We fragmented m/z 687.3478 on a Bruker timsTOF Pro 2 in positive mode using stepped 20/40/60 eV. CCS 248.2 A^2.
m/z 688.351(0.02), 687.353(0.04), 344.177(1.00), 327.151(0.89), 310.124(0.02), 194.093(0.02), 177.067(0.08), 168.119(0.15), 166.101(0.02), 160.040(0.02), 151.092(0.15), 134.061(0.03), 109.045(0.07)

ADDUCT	[2M+H]+
NEUTRAL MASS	343.1696
FORMULA	C19H22FN3O2
PRECURSOR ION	C38H45F2N6O4+
NAME	3-[({[2-(4-fluorophenyl)-2-methylpropyl]carbamoyl}amino)methyl]benzamide
SMILES	CC(C)(CNC(=O)NCc1cccc(C(N)=O)c1)c1ccc(F)cc1
